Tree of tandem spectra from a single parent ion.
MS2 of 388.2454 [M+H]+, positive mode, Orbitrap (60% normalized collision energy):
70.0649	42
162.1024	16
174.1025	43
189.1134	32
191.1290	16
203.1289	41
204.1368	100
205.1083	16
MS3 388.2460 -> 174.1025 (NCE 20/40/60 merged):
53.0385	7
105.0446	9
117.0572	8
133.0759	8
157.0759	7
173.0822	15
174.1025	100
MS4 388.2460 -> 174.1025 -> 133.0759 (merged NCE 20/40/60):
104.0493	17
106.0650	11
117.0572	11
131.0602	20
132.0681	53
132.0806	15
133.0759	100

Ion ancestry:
C19H30N7O2+ -(C9H18N4O2)-> C10H12N3+ -(C2H3N)-> C8H9N2+
{"formula": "C19H29N7O2", "smiles": "Cc1nc(C(=O)N(C)Cc2nc(CC)no2)nc(N2CCC(N(C)C)C2)c1C"}
